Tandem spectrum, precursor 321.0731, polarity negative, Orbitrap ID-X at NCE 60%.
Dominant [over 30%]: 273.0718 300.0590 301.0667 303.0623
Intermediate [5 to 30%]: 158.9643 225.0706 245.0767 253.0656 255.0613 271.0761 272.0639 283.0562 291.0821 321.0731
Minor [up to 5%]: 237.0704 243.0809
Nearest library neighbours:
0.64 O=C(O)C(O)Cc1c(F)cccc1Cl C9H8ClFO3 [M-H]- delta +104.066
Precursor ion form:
[M-H]-
Exact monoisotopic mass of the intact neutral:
322.0805
Formula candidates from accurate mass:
C20H12F2O2 (-0.5 ppm), C8H20Cl2N4O5 (-2.2 ppm), C8H21ClFN4O2PS (+2.6 ppm), C16H19O3PS (+3.5 ppm); 44 CHNOPSFCl formulas within 5 ppm
Formula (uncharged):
C20H12F2O2
Formula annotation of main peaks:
303.0623 C20H9F2O-, 301.0667 C20H10FO2-, 283.0562 C20H8FO-, 273.0718 C19H10FO-, 255.0613 C19H8F-
2D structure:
Oc1c(F)cc2ccccc2c1-c1c(O)c(F)cc2ccccc12
Name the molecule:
(S)-3,3'-Difluoro-[1,1'-binaphthalene]-2,2'-diol
